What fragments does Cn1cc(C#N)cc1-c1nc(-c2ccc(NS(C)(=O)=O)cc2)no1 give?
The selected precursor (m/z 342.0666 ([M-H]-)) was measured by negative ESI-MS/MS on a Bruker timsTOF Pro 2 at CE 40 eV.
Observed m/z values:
**tall, above 30% of base peak** 130.042 [C7H4N3-]; 131.049; 209.026
**medium, 5-30%** 78.986 [CH3O2S-]; 194.003 [C7H4N3O2S-]
**short, below 5%** 158.036 [C8H4N3O-]
